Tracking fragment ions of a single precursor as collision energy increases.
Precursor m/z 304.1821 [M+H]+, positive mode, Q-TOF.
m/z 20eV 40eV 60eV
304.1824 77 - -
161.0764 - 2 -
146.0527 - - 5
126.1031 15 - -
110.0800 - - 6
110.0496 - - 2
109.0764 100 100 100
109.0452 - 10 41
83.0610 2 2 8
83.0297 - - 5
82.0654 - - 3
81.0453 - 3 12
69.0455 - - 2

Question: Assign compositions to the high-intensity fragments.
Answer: 126.1031 C6H12N3+; 109.0764 C6H9N2+; 109.0452 C7H6F+
Question: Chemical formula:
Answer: C17H22FN3O
Question: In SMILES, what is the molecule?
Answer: CC(CC(=O)NC(C)c1nccn1C)Cc1cccc(F)c1
